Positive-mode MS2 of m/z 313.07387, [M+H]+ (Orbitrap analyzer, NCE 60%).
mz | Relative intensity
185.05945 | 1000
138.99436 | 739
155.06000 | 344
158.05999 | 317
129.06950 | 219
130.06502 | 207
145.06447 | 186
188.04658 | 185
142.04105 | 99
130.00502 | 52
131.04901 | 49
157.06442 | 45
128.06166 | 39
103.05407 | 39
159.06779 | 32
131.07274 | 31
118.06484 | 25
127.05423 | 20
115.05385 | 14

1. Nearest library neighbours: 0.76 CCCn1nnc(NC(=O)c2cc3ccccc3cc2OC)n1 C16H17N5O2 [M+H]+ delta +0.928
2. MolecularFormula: C17H13ClN2O2
3. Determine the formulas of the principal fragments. 185.05945 C12H9O2+, 158.05999 C10H8NO+, 157.06442 C11H9O+, 145.06447 C10H9O+, 129.06950 C10H9+
4. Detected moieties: amide, methoxy, benzene ring, pyridine, aryl chloride
5. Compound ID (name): N-(5-chloropyridin-2-yl)-3-methoxynaphthalene-2-carboxamide
6. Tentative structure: COc1cc2ccccc2cc1C(=O)Nc1ccc(Cl)cn1
